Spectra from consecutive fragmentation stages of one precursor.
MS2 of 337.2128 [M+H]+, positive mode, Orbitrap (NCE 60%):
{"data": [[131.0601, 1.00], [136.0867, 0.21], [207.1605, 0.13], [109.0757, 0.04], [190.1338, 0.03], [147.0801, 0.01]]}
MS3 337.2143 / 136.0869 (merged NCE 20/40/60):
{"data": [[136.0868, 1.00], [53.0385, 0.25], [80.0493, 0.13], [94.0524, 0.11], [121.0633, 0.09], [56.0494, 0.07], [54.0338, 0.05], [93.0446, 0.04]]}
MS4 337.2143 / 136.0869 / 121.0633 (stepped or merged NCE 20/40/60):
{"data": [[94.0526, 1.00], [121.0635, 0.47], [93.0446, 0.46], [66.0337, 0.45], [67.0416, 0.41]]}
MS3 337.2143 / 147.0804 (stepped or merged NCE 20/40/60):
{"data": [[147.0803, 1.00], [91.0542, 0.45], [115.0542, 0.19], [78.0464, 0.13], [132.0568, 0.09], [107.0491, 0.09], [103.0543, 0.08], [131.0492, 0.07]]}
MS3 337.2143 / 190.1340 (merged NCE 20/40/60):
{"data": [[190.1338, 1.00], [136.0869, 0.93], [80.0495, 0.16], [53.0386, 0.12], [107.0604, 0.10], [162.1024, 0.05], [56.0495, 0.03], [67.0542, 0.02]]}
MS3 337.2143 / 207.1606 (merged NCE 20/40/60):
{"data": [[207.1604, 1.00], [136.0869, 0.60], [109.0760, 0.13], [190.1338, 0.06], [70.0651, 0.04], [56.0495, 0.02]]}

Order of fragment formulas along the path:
C19H25N6+, minus C12H15N3 gives C7H10N3+, minus CH3 gives C6H7N3+
C19H25N6+, minus C8H9N3 gives C11H16N3+
C19H25N6+, minus C8H6N2 gives C11H19N4+
1. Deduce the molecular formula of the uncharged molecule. C19H24N6
2. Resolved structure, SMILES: CCc1cc(N2CCC(NCc3ccc4nc[nH]c4c3)CC2)ncn1
